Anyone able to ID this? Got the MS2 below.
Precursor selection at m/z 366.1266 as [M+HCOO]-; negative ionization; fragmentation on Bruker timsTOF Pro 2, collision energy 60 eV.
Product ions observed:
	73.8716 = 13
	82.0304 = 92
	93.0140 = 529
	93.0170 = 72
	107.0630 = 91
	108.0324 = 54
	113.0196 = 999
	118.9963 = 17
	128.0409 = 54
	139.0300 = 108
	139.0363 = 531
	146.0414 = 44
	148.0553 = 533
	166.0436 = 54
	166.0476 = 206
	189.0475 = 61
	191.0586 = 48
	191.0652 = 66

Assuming [M+HCOO]-, what neutral mass results? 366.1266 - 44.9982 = 321.1284 Da.
42 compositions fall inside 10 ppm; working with C16H17F2N3O2 (-1.5 ppm; RDBE 9).
Going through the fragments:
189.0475 C10H6FN2O-, loss of C7H12FNO3
166.0476 C9H6F2N-, loss of C8H12N2O4
148.0553 C9H7FN-, loss of C8H11FN2O4
139.0363 C8H5F2-, loss of C9H13N3O4
113.0196 C6H3F2-, loss of C11H15N3O4
93.0140 C6H2F-, loss of C11H16FN3O4
82.0304 C4H4NO-, loss of C13H14F2N2O3
Q: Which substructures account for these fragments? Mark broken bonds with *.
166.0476 *N1CCc2c(F)ccc(F)c2C1
113.0196 *c1c(F)ccc(F)c1*
The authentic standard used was N-[(3,5-dimethyl-1,2-oxazol-4-yl)methyl]-5,8-difluoro-1,2,3,4-tetrahydroisoquinoline-2-carboxamide, C16H17F2N3O2, SMILES Cc1noc(C)c1CNC(=O)N1CCc2c(F)ccc(F)c2C1.
